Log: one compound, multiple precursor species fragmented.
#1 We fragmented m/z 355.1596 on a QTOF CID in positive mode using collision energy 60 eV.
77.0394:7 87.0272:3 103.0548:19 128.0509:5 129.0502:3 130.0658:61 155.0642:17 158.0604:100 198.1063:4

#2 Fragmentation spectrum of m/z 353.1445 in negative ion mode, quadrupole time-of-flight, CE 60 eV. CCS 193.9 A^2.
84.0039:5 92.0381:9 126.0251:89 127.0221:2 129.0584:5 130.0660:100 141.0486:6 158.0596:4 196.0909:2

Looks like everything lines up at 354.1523 from 355.1596 as [M+H]+, 354.1518 from 353.1445 as [M-H]- neutral.
{"formula": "C19H22N4OS", "fragments": "from the [M+H]+ precursor, 158.0604 C10H8NO+; 155.0642 C7H11N2S+; 130.0658 C9H8N+; 128.0509 C9H6N+; 77.0394 C6H5+", "smiles": "Cc1nc(N2CCN(C(=O)c3c(C)[nH]c4ccccc34)CC2)sc1C"}
